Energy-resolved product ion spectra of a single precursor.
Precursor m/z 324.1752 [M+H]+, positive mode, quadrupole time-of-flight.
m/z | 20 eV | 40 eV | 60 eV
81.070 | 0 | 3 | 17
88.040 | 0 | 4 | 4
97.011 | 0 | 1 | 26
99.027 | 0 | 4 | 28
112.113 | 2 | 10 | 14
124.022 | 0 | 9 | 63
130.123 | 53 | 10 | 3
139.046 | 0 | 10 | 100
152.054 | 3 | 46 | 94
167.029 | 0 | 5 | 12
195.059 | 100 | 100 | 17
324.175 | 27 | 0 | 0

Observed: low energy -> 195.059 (C9H11N2OS+) base peak; high energy -> 139.046 (C7H9NS+) base peak.
Q: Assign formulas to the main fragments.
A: 195.059 C9H11N2OS+, 167.029 C7H7N2OS+, 152.054 C8H10NS+, 139.046 C7H9NS+, 130.123 C7H16NO+, 124.022 C6H6NS+, 112.113 C7H14N+, 97.011 C5H5S+
Q: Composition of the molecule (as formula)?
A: C16H25N3O2S
Q: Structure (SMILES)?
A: C1CC1c1csc(CCNC(=O)N(C)CC2CCCC2O)n1
